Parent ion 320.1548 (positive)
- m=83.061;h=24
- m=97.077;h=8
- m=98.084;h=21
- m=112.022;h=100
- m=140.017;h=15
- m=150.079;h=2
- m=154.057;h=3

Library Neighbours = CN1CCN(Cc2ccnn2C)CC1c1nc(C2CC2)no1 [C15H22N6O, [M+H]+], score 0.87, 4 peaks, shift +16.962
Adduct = [M+H]+
Neutral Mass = 319.1467
Formula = C15H21N5OS
Precursor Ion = C15H22N5OS+
Rdbe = 8
Smiles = CCc1ncc(C(=O)N2CCN(C)C(c3nccn3C)C2)s1
Instrument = Bruker timsTOF Pro 2
Collision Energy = 60 eV
Ccs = 174.4
